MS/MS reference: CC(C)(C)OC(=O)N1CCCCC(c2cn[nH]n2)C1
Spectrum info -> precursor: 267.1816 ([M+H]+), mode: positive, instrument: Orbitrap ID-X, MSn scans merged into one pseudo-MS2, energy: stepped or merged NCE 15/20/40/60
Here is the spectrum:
167.129|100 [C8H15N4+], 211.119|29 [C9H15N4O2+], 122.096|25 [C8H12N+], 44.049|24 [C2H6N+], 80.049|21 [C5H6N+], 94.065|15 [C6H8N+], 96.081|13 [C6H10N+], 56.049|10 [C3H6N+], 79.054|8 [C6H7+], 67.054|6 [C5H7+], 55.054|5 [C4H7+], 77.038|5 [C6H5+]
